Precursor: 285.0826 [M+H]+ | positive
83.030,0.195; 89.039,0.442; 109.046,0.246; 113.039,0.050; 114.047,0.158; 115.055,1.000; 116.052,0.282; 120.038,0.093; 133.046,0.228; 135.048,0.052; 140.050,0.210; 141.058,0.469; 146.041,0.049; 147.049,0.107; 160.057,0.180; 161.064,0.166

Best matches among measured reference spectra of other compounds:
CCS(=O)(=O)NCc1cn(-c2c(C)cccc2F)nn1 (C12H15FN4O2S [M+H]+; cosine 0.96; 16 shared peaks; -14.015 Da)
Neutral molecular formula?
C11H13FN4O2S
Which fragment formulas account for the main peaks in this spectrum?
109.046 C7H6F+
Rings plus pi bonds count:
7
Give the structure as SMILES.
Cc1cccc(F)c1-n1cc(CNS(C)(=O)=O)nn1
Which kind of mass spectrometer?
Bruker timsTOF Pro 2
Collision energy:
60 eV
CCS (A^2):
160.2
